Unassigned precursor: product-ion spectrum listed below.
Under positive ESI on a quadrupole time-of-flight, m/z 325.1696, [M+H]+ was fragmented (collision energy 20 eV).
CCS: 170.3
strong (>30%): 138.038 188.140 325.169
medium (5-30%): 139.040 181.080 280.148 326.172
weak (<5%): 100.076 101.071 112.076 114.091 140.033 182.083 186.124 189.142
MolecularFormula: C15H24N4O2S
Identify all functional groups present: amide; tertiary amine; morpholine; thiazole
What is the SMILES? CN1CCOC(CN(CC(N)=O)Cc2nc3c(s2)CCC3)C1
